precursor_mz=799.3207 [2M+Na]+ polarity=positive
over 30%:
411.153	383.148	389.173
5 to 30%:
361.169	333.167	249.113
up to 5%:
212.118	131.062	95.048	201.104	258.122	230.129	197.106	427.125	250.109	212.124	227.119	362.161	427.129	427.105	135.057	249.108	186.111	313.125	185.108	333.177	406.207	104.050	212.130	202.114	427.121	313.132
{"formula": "C21H20N6O2", "fragments": "131.062 C8H7N2+, 95.048 C6H7O+", "smiles": "C1CCC2(C1)C(=O)Nc1ccccc1N2C(=O)Cn1nnc(-c2ccccc2)n1", "instrument": "Bruker timsTOF Pro 2", "collision_energy": "20/40/60 eV combined", "ccs": "267.6"}
